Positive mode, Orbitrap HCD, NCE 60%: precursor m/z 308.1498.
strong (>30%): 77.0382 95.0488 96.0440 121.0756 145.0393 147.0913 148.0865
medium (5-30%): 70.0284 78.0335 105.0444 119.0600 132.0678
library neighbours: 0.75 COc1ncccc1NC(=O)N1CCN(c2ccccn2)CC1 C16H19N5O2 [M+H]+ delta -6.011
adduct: [M+H]+
formula: C17H17N5O
fragments: 148.0865 C8H10N3+, 147.0913 C9H11N2+, 145.0393 C8H5N2O+, 121.0756 C7H9N2+, 77.0382 C6H5+
diagnostic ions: 77.0382 = phenyl
smiles: c1ccc(-c2noc(N3CCN(c4ccccn4)CC3)n2)cc1
name: 1-(3-PHENYL-1,2,4-OXADIAZOL-5-YL)-4-(PYRIDIN-2-YL)PIPERAZINE
